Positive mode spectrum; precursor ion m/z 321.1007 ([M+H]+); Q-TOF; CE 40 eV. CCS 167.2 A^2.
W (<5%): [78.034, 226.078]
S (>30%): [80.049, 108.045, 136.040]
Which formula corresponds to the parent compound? C16H17ClN2O3. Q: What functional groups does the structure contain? amide; benzene ring; pyridine; aryl chloride. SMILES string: CC(CNC(=O)Cn1ccccc1=O)Oc1ccc(Cl)cc1.
